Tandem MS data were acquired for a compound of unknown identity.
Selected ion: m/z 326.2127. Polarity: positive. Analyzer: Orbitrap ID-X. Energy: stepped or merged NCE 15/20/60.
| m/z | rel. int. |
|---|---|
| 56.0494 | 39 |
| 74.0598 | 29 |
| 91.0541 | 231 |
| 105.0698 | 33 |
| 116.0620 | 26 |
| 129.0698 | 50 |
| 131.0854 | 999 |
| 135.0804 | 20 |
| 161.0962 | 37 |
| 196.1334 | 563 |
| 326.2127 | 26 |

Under [M+H]+, neutral M equals 326.2127 - 1.0073 = 325.2054 Da.
10 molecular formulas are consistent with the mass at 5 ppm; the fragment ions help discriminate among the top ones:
C18H28FNO3 +0.3 ppm, 98%
C14H27N7S +1.7 ppm, 96%
C11H28FN7OS -1.8 ppm, 32%
C21H27NO2 +3.8 ppm, 100%
Formula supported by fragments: C21H27NO2, +3.8 ppm, RDBE 9.
Product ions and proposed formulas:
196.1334 C11H18NO2+, loss of C10H10
161.0962 C11H13O+, loss of C10H15NO
131.0854 C10H11+, loss of C11H17NO2
129.0698 C10H9+, loss of C11H19NO2
105.0698 C8H9+, loss of C13H19NO2
91.0541 C7H7+, loss of C14H21NO2; benzyl/tropylium
56.0494 C3H6N+, loss of C18H22O2
Hence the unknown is CCc1ccccc1OCC(O)CNC1CCCc2ccccc21, corresponding to C21H27NO2.
